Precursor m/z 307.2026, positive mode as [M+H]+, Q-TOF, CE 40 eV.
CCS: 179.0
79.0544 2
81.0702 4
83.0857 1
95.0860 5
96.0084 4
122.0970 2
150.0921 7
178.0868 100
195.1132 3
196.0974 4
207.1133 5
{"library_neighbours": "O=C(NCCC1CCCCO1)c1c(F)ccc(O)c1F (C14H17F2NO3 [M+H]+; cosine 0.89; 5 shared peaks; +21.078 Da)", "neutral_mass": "306.1943", "candidate_formulas": "C14H27FN2O4 (-0.5 ppm), C16H31ClO3 (-2.8 ppm), C17H26N2O3 (+3.2 ppm); 15 CHNOPSFCl formulas within 10 ppm", "formula": "C17H26N2O3", "smiles": "COC1(C)CCN(C(=O)c2coc(C3CCCCC3)n2)CC1"}
